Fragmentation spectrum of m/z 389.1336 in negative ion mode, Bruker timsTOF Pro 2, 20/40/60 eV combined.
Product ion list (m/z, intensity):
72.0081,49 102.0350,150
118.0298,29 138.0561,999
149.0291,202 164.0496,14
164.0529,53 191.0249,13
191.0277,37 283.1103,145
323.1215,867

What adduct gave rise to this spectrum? [M+HCOO]-
Which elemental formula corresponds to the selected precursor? C17H20F3N2O5-
Which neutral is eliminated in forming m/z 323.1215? CH3FO2
State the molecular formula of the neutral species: C16H19F3N2O3
Double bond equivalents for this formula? 7
In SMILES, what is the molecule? COc1ccc(C(NC(=O)NC2C=CC(CO)C2)C(F)(F)F)cc1
